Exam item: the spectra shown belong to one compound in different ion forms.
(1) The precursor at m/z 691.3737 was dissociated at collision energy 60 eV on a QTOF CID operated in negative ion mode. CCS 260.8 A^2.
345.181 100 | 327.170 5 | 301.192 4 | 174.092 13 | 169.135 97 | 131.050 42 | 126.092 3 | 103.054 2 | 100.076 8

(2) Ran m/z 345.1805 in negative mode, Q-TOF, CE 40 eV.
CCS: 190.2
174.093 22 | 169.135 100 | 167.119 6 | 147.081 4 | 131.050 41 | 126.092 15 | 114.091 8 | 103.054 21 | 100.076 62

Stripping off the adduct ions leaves 346.1905 from 691.3737 as [2M-H]-; 346.1878 from 345.1805 as [M-H]-.
formula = C19H26N2O4
fragments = from the [M-H]- precursor, 174.093 C11H12NO-; 169.135 C9H17N2O-; 131.050 C9H7O-; 103.054 C8H7-; 100.076 C5H10NO-
smiles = c1cccc(CCC(=O)N2CCN(C(=O)C(C)(C)C)CC2)c1C(=O)O
